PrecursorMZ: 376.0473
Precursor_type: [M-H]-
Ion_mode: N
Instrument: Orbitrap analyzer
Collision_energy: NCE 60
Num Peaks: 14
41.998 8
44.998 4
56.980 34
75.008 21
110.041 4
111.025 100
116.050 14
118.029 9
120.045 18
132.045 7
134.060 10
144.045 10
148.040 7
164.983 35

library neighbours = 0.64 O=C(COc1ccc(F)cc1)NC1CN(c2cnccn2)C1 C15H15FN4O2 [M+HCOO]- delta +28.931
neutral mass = 377.0556
candidate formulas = C18H16FNO3S2 (-2.6 ppm), C9H15F3N5O4PS (+3.0 ppm), C18H13F2NO4S (+3.3 ppm), C9H17Cl2F4N3O4 (+3.6 ppm); 77 CHNOPSFCl formulas within 5 ppm
formula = C18H16FNO3S2
fragments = 164.983 C8H5S2-, 120.045 C7H6NO-, 116.050 C8H6N-
smiles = O=C(COc1ccccc1F)NCC(O)c1ccc(-c2cccs2)s1
